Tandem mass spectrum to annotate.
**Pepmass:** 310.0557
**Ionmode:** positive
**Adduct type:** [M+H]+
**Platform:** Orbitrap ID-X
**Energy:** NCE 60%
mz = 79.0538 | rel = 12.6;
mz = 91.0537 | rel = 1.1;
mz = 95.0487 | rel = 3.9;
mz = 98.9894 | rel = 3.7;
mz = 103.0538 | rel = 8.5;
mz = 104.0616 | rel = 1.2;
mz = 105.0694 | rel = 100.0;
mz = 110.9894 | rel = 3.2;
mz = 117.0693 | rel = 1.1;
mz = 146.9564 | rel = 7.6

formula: C14H15NO3S2
smiles: O=C(CS(=O)(=O)c1cccs1)NCCc1ccccc1
